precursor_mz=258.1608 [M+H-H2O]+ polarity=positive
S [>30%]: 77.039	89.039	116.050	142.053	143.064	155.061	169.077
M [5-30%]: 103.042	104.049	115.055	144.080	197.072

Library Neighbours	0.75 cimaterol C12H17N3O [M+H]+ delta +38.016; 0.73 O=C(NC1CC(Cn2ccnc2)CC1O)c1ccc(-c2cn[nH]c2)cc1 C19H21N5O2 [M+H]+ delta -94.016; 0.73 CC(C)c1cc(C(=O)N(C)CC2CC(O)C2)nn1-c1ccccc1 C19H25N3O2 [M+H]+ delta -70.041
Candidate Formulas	C8H21N9S (+0.1 ppm), C15H21N3O2 (+2.6 ppm), C10H21F4N3O (+7.3 ppm); 9 CHNOPSFCl formulas within 10 ppm
Formula	C15H21N3O2
Diagnostic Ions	77.039 = phenyl
Smiles	CCCc1noc(CNC(C)(CO)c2ccccc2)n1
Instrument	Bruker timsTOF Pro 2
Collision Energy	60 eV
Ccs	163.2
